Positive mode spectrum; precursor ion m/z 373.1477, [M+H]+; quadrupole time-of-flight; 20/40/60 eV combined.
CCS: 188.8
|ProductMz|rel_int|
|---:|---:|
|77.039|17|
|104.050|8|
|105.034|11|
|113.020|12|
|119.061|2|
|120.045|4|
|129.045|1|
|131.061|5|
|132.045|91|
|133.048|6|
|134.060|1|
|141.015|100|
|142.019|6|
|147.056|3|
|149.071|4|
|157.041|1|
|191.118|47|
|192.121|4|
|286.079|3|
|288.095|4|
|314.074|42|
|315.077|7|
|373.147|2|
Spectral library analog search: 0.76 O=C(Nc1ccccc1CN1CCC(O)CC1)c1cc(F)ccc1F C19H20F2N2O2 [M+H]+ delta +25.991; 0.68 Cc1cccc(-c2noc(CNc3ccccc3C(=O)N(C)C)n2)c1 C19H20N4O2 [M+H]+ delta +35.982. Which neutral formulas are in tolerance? C19H18F2N4O2 (+1.7 ppm), C16H25ClN4O2S (+4.7 ppm), C16H22F2N4O2S (-7.3 ppm), C24H18F2N2 (-9.1 ppm); 102 CHNOPSFCl formulas within 10 ppm. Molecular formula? C19H18F2N4O2. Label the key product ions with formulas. 314.074 C16H10F2N3O2+; 191.118 C11H15N2O+; 132.045 C8H6NO+. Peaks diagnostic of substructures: 105.034 = benzoyl; 77.039 = phenyl. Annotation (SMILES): CC(C)NC(=O)c1ccccc1NCc1noc(-c2ccc(F)cc2F)n1. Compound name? 2-({[5-(2,4-difluorophenyl)-1,2,4-oxadiazol-3-yl]methyl}amino)-N-(propan-2-yl)benzamide.
